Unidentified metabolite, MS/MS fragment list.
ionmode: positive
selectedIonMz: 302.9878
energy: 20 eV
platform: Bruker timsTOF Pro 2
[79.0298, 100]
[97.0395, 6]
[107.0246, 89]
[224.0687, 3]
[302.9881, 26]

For [M+H]+ the neutral molecule weighs 302.9878 - 1.0073 = 301.9805.
The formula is C12H7BrN4O (+0.7 ppm, RDBE 11).
What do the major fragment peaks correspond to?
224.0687 C12H8N4O+, loss of a bromine radical (Br)
79.0298 C4H3N2+, loss of C8H5BrN2O
Observed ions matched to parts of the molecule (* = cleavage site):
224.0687 *c1ccccc1-c1noc(-c2cnccn2)n1
79.0298 *c1cnccn1
Solution: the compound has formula C12H7BrN4O and SMILES Brc1ccccc1-c1noc(-c2cnccn2)n1.
